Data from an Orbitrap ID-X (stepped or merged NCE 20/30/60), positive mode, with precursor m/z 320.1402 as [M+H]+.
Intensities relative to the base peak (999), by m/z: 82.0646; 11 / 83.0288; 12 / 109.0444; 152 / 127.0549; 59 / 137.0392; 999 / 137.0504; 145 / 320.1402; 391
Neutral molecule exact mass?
319.1332
Composition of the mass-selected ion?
C16H19FN3O3+
Assigned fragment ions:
137.0392 C8H6FO+, 109.0444 C7H6F+
Write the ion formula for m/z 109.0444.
C7H6F+
Which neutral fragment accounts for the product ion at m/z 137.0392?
C8H13N3O2
Do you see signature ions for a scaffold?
109.0444 = fluorobenzyl
Assigned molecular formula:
C16H18FN3O3
Double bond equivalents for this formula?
9
Functional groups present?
amide, imide, urea, benzene ring, piperidine, aryl fluoride
Tentative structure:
Cc1ccc(C(=O)N2CCC(N3C(=O)CNC3=O)CC2)cc1F
